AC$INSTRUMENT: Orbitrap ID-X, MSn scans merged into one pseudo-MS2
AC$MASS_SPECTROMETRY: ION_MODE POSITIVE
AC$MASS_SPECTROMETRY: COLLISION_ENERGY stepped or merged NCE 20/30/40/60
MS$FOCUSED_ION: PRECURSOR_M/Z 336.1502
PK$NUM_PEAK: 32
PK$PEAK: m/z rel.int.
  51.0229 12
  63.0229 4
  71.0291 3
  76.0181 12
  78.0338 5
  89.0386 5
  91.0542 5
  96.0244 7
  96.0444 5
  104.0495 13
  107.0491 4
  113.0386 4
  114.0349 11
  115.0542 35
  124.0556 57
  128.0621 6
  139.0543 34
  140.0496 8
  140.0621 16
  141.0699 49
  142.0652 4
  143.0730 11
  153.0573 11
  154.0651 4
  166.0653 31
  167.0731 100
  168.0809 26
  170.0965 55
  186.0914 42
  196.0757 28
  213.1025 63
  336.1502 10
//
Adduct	[M+H]+
Formula	C20H18FN3O
Fragments	213.1025 C13H13N2O+, 170.0965 C12H12N+, 167.0731 C12H9N+, 139.0543 C11H7+, 124.0556 C7H7FN+
Smiles	Cc1cccc(-c2cncc(C(=O)NC(C)c3ncccc3F)c2)c1
